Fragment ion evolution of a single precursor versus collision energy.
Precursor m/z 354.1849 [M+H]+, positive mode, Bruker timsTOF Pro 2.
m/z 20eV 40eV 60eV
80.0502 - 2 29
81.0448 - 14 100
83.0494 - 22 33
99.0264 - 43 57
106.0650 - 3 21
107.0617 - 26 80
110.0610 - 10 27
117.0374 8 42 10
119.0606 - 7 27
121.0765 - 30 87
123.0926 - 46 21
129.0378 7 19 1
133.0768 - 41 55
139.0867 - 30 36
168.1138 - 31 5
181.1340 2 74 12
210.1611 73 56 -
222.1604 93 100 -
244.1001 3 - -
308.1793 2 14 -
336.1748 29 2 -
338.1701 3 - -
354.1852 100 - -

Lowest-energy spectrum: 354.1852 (C17H28N3O3S+) on top. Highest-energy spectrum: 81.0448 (C4H5N2+) on top.
What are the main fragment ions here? 336.1748 C17H26N3O2S+; 308.1793 C16H26N3OS+; 222.1604 C12H20N3O+; 210.1611 C11H20N3O+; 181.1340 C10H17N2O+; 168.1138 C8H14N3O+; 139.0867 C7H11N2O+; 133.0768 C8H9N2+
Give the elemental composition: C17H27N3O3S
Translate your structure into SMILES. CC(C)n1cc(C2CN(C(=O)C3(O)CCSCC3)CC2CO)cn1
